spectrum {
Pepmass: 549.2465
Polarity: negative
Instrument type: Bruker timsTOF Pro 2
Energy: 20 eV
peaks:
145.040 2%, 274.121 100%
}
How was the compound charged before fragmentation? [2M-H]-. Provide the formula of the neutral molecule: C14H17N3O3. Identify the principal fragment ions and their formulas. 274.121 C14H16N3O3-. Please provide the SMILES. O=C(NCc1ccc2[nH]c(=O)[nH]c2c1)C1CCCOC1.
